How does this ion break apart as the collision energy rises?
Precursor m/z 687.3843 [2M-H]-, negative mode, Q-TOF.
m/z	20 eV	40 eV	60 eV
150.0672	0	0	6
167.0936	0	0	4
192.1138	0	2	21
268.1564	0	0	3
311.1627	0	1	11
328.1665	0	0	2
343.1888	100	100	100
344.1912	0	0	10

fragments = 343.1888 C17H23N6O2-, 311.1627 C16H19N6O-, 192.1138 C10H14N3O-
formula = C17H24N6O2
smiles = COC1CC(c2ncn[nH]2)N(C(=O)c2cc(C3CCCCC3)n[nH]2)C1
name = 5-[(2S,4R)-1-(3-cyclohexyl-1H-pyrazole-5-carbonyl)-4-methoxypyrrolidin-2-yl]-1H-1,2,4-triazole
